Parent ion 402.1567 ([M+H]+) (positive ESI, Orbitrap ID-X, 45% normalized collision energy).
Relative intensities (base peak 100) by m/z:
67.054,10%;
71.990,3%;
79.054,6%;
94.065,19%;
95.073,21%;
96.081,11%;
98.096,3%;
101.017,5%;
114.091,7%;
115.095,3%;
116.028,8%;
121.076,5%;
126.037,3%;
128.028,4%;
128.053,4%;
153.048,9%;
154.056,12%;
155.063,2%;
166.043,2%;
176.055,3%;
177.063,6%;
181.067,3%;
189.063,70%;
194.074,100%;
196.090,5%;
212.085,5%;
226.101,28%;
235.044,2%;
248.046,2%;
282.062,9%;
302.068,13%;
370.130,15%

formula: C17H22F3N5OS
smiles: COCc1nsc(N2CCC(CN(C)c3cc(C(F)(F)F)ccn3)CC2)n1
